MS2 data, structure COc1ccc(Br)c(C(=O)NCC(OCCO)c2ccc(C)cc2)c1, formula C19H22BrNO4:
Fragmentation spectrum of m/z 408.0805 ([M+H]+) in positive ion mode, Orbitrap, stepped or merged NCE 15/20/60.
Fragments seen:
# mass, rel. int., assignment
78.046, 0.123, C6H6+
124.051, 0.256, 
169.936, 0.084, C6H3BrO+
172.959, 0.033, C6H6BrO+
202.970, 0.036, 
212.955, 1.000, C8H6BrO2+
346.043, 0.848, C17H17BrNO2+
